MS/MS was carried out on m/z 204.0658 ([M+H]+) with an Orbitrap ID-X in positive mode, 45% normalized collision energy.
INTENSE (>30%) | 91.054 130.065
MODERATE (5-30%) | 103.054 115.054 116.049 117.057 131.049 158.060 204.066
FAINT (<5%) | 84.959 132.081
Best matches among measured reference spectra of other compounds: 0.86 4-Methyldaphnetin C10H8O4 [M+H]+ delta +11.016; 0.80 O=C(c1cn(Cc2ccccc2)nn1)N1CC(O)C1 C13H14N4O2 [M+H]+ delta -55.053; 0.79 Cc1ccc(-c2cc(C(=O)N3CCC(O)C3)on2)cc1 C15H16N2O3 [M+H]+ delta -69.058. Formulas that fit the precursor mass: C11H9NO3 (+1.4 ppm), C9H11F2NS (+2.4 ppm), C6H12F3NOS (-3.2 ppm), C8H10FNO4 (-4.2 ppm). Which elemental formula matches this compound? C11H9NO3. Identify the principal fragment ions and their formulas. 158.060 C10H8NO+, 130.065 C9H8N+, 91.054 C7H7+. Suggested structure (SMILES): O=C(O)c1ncc(Cc2ccccc2)o1.
